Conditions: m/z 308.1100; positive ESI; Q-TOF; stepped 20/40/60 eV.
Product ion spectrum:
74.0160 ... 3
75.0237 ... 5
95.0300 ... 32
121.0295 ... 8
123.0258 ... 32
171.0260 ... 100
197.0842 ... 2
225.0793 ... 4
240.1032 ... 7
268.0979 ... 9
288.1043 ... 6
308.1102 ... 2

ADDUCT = [M+H]+
FORMULA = C16H15F2NO3
GROUPS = amide, methoxy, benzene ring
SMILES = COc1ccc(C)cc1NC(=O)c1ccccc1OC(F)F
